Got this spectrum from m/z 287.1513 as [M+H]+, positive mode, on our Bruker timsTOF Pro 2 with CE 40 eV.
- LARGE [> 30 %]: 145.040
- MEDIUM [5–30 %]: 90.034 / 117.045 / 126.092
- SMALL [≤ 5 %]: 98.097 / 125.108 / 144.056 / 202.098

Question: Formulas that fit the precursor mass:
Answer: C13H23N2O3P (-2.1 ppm), C15H18N4O2 (+3.7 ppm), C10H19ClN8 (+6.7 ppm), C10H16F2N8 (-9.0 ppm), C12H24F2O3S (+9.1 ppm); 23 CHNOPSFCl formulas within 10 ppm
Question: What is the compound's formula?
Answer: C15H18N4O2
Question: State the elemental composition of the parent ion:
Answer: C15H19N4O2+
Question: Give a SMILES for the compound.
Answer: CC(CN1CCCC1=O)NC(=O)c1cccc2cn[nH]c12
